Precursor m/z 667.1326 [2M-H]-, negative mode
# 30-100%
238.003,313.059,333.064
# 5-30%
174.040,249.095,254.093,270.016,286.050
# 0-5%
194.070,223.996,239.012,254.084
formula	C12H13F3N4O2S
precursor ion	C24H25F6N8O4S2-
smiles	Cn1cc(CNc2ccc(S(N)(=O)=O)cc2C(F)(F)F)cn1
instrument	Bruker timsTOF Pro 2
collision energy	60 eV
ccs	230.8
